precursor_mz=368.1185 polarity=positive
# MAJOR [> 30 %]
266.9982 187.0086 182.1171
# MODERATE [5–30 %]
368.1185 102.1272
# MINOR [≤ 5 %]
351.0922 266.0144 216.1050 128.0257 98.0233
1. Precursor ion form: [M+H]+
2. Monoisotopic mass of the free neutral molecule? 367.1121
3. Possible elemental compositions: C10H25Cl2FN5O2P (+1.4 ppm), C10H19ClFN9OS (+1.7 ppm), C17H22ClN3O2S (-2.5 ppm), C10H21F4N5OS2 (-3.1 ppm), C8H21ClF2N7O3P (+3.3 ppm); 54 CHNOPSFCl formulas within 5 ppm
4. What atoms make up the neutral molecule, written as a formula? C17H22ClN3O2S
5. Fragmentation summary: 351.0922 C17H20ClN2O2S+, 266.9982 C11H8ClN2O2S+, 187.0086 C7H8ClN2S+, 182.1171 C10H16NO2+, 102.1272 C6H16N+
6. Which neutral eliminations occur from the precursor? H3N (ammonia) to 351.0922
7. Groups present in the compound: amide, aniline nitrogen, thioether, benzene ring, aryl chloride
8. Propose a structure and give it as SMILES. c1(Cl)ccc(NC2=NC(=O)C(CC(=O)NCCCCCC)S2)cc1
9. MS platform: Orbitrap ID-X
10. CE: 20% (normalized)
